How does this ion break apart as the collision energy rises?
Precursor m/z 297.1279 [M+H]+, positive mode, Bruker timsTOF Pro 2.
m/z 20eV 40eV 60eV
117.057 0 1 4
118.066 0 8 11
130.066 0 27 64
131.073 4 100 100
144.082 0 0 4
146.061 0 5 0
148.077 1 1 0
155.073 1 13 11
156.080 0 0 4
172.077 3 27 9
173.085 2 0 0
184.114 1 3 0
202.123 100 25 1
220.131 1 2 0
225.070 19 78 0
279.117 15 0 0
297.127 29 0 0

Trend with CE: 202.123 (C13H16NO+) dominant early, 131.073 (C9H9N+) dominant late.
Question: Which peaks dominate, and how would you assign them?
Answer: 279.117 C14H19N2O2S+; 225.070 C10H13N2O2S+; 202.123 C13H16NO+; 172.077 C11H10NO+; 131.073 C9H9N+; 130.066 C9H8N+; 118.066 C8H8N+
Question: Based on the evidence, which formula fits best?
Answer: C14H20N2O3S
Question: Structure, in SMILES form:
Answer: CNS(=O)(=O)c1ccc2c(c1)N(CC1CCOC1)CC2
